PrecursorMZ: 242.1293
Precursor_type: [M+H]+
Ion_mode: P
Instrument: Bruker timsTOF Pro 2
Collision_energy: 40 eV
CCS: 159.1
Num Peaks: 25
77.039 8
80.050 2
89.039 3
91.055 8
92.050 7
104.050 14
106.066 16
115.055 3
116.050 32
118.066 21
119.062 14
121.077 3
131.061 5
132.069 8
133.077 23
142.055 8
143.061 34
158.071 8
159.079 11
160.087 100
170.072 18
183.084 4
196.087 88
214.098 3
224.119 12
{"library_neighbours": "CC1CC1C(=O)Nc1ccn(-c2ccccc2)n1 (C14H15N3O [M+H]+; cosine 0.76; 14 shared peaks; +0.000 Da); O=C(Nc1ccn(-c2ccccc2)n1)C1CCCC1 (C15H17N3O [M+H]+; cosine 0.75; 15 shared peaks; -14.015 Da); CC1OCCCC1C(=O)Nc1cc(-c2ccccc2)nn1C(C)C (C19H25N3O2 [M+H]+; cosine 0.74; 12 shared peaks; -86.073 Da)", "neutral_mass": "241.1215", "formula": "C14H15N3O", "fragments": "224.119 C14H14N3+, 196.087 C12H10N3+, 170.072 C10H8N3+, 160.087 C9H10N3+, 143.061 C9H7N2+", "smiles": "O=C(Nc1ccn(-c2ccccc2)n1)C1CCC1"}
